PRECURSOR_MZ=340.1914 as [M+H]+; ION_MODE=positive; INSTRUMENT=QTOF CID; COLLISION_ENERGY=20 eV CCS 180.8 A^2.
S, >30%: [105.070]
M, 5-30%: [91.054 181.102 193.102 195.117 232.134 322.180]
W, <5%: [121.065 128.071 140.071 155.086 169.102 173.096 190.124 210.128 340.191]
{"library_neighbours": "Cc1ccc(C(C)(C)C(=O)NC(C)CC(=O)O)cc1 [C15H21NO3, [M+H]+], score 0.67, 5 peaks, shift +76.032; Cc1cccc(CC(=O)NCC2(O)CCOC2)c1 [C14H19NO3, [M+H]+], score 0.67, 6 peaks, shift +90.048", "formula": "C21H25NO3", "fragments": "232.134 C14H18NO2+, 193.102 C15H13+, 105.070 C8H9+", "groups": "amide; benzene ring", "smiles": "O=C(CC1CCCO1)NCc1cccc(COCc2ccccc2)c1"}
